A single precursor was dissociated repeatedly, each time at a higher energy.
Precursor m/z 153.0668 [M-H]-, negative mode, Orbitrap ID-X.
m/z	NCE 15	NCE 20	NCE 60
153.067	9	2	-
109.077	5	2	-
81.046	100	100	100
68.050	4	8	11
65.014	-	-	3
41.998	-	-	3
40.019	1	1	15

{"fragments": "81.046 C4H5N2-", "formula": "C7H10N2O2", "smiles": "C(C)n1nc(C)cc1C(=O)O"}
